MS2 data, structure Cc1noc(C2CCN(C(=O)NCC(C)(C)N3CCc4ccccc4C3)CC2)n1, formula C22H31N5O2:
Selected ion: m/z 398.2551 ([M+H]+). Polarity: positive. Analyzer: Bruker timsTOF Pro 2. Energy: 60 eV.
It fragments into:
mz,intensity,formula
82.066,19,C5H8N+
84.082,32,C5H10N+
94.066,49,C6H8N+
95.050,22,C6H7O+
105.071,27,C8H9+
110.061,22,C6H8NO+
112.077,29,C6H10NO+
123.093,36,C7H11N2+
134.097,93,C9H12N+
151.088,99,C8H11N2O+
168.114,50,C8H14N3O+
194.093,100,C9H12N3O2+
CCS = 199.5
